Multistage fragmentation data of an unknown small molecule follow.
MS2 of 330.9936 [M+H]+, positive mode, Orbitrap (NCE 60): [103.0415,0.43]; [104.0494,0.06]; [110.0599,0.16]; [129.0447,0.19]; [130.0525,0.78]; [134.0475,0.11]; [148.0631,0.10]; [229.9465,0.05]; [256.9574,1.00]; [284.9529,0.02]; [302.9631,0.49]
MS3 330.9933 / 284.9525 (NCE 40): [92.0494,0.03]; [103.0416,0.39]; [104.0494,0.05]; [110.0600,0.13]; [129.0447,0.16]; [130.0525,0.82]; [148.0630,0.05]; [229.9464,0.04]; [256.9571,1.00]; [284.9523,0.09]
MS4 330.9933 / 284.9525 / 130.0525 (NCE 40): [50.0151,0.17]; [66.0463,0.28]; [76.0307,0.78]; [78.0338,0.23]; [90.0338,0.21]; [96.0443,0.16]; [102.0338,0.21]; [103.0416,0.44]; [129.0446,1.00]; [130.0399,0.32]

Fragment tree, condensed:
C11H12IN2O2+, minus C2H6O gives C9H6IN2O+, minus CIO gives C8H6N2+
FORMULA	C11H11IN2O2
SMILES	CCOC(=O)c1nc2cc(C)ccn2c1I
